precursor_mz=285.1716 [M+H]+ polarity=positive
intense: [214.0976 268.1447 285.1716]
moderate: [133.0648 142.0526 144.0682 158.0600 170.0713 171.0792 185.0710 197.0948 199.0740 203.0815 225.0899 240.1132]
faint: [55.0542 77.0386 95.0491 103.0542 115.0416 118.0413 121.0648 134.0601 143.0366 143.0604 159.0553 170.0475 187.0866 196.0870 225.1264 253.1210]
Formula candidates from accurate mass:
C16H20N4O (+2.2 ppm), C12H25FO6 (+2.8 ppm), C15H25ClN2O (-4.3 ppm); 8 CHNOPSFCl formulas within 5 ppm
From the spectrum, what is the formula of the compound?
C16H20N4O
Losses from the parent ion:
H3N (ammonia) to 268.1447
Report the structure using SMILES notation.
COc1ccc(-c2ccnc(N3CCC(N)CC3)n2)cc1
Annotated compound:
1-[4-(4-methoxyphenyl)pyrimidin-2-yl]piperidin-4-amine
Instrument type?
Orbitrap ID-X, MSn scans merged into one pseudo-MS2
Energy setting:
stepped or merged NCE 20/30/40/60
